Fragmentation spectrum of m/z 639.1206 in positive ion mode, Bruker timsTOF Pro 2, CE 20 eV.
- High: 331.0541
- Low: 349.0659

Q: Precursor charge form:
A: [2M+Na]+
Q: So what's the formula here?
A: C14H16N2O2S2
